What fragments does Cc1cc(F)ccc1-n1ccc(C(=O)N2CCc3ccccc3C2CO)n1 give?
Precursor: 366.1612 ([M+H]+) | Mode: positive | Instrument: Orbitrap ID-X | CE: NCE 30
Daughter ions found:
221.0722, 100
146.0964, 28
203.0618, 8
348.1506, 5
129.0698, 3
119.0854, 3
180.1183, 3
267.0261, 3
